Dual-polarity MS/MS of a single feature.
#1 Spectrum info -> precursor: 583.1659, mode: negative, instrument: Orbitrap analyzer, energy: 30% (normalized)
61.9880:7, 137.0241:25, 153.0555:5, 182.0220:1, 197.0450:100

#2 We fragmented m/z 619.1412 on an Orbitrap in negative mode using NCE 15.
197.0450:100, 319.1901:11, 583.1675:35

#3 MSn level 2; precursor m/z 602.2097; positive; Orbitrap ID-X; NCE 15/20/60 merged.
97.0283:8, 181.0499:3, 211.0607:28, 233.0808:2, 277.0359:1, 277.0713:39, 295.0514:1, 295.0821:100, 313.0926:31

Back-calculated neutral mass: 584.1732 from 583.1659 as [M-H]-; 584.1718 from 619.1412 as [M+Cl]-; 584.1759 from 602.2097 as [M+NH4]+.
{"formula": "C26H32O15", "fragments": "from the [M-H]- precursor, 197.0450 C9H9O5-; 153.0555 C8H9O3-; 137.0241 C7H5O3-", "class": "Tannins / Hydrolyzable tannins", "name": "Seguinoside F", "smiles": "COc1cc(C(=O)OCC2(O)COC(OC3C(Oc4ccc(O)cc4)OC(CO)C(O)C3O)C2O)cc(OC)c1O"}
